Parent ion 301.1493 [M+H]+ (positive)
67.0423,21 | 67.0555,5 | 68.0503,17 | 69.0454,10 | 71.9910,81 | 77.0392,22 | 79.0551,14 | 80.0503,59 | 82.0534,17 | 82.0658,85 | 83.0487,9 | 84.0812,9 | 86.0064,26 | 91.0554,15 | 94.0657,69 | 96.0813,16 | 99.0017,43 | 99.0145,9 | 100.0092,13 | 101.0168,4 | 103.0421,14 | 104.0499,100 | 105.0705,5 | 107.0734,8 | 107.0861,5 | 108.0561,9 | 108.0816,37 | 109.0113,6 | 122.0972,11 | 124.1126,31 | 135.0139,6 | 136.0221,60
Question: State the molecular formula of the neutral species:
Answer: C16H20N4S
Question: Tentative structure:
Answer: CC1CC(Nc2nc(-c3ccccc3)ns2)CN1C1CC1
Question: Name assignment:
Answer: N-(1-cyclopropyl-5-methylpyrrolidin-3-yl)-3-phenyl-1,2,4-thiadiazol-5-amine
Question: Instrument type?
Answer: Bruker timsTOF Pro 2
Question: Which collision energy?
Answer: 60 eV
Question: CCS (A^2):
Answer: 173.5
